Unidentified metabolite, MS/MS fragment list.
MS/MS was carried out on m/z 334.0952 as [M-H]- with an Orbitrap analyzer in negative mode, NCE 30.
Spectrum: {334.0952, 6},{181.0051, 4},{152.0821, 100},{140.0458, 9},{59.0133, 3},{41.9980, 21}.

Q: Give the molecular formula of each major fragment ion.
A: 152.0821 C7H10N3O-, 41.9980 CNO-
Q: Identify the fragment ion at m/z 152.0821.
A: C7H10N3O-
Q: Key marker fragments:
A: 59.0133 = acetate or sugar cross-ring ion; 41.9980 = cyanate
Q: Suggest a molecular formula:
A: C16H18ClN3O3
Q: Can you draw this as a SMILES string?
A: Cc1nn(C)c(C)c1C(=O)NC(CC(=O)O)c1cccc(Cl)c1
